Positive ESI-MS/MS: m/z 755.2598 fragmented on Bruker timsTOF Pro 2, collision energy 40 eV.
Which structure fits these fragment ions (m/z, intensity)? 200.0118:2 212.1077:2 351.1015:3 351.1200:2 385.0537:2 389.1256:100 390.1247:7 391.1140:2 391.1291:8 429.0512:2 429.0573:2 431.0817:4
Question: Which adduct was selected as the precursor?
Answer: [2M+Na]+
Question: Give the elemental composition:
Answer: C16H22N4O4S
Question: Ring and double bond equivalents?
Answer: 8
Question: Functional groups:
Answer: sulfone, urea, benzene ring
Question: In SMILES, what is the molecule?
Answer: c1c(C)cc(C)c(CCNC(=O)Nc2nc(CS(C)(=O)=O)no2)c1C
Question: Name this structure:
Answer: 3-[3-(methanesulfonylmethyl)-1,2,4-oxadiazol-5-yl]-1-[2-(2,4,6-trimethylphenyl)ethyl]urea
